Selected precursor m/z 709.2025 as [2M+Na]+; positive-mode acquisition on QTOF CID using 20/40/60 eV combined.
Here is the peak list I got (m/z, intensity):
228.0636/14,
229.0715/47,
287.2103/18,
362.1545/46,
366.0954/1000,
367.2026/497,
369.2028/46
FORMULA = C18H17NO6
PRECURSOR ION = C36H34N2NaO12+
FRAGMENTS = 366.0954 C18H17NNaO6+
SMILES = c1(OC(C)C(=O)Nc2ccc3c(c2)OCCO3)ccc2c(c1)OCO2
